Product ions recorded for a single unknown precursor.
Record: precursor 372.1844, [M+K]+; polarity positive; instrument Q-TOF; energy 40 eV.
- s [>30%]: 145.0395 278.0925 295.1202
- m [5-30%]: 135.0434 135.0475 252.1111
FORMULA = C19H28FN3O
SMILES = CC(N)C1CCCN(C(=O)C2CCCN2Cc2ccc(F)cc2)C1
NAME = 1-(1-{1-[(4-fluorophenyl)methyl]pyrrolidine-2-carbonyl}piperidin-3-yl)ethan-1-amine
